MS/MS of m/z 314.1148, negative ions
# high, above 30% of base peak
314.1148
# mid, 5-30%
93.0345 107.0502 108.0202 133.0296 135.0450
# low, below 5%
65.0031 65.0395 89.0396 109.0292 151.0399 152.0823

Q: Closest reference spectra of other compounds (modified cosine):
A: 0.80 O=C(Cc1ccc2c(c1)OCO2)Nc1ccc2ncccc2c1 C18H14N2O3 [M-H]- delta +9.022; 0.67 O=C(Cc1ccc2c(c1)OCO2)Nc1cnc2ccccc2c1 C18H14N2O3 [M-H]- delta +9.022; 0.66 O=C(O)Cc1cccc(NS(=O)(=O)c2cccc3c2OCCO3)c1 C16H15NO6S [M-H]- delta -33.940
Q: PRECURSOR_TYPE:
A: [M-H]-
Q: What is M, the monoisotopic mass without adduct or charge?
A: 315.1219
Q: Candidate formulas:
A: C16H17N3O4 (+0.5 ppm), C10H23Cl2N5O2 (-2.6 ppm), C12H24F2NO2PS (-4.0 ppm); 22 CHNOPSFCl formulas within 5 ppm
Q: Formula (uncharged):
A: C16H17N3O4
Q: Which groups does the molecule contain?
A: amide; benzene ring; pyrazole
Q: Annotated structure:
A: O=C(Cc1ccc2c(c1)OCO2)Nc1cnn(C2CCOC2)c1
Q: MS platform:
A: Orbitrap ID-X
Q: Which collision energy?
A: merged NCE 20/30/60
